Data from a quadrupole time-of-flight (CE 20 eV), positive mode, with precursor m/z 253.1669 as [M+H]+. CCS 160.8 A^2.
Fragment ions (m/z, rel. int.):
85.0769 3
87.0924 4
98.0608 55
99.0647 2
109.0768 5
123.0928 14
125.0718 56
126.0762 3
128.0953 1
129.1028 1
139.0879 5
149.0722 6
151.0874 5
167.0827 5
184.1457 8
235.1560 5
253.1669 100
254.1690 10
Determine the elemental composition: C12H20N4O2. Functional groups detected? amide, secondary amine, piperazine, pyrazole. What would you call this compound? 1-(piperazin-1-yl)-2-[(1,3,5-trimethyl-1H-pyrazol-4-yl)oxy]ethan-1-one. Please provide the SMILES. Cc1nn(C)c(C)c1OCC(=O)N1CCNCC1.
